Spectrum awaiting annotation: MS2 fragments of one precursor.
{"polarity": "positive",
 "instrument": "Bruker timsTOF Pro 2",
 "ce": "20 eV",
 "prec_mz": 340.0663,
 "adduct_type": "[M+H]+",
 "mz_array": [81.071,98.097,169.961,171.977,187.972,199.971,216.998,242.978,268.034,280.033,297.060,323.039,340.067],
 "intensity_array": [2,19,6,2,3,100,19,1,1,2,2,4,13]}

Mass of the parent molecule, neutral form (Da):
339.0582
Report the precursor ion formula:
C14H19BrN3O2+
Fragment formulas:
216.998 C7H10BrN2O+; 199.971 C7H7BrNO+; 98.097 C6H12N+
Any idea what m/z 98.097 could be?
C6H12N+
m/z 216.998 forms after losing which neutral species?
C7H9NO
Neutral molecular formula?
C14H18BrN3O2
Rings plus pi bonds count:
7
Predicted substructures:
methoxy; urea; pyridine; aryl bromide
2D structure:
COc1ncc(Br)cc1CNC(=O)NCC1=CCCC1
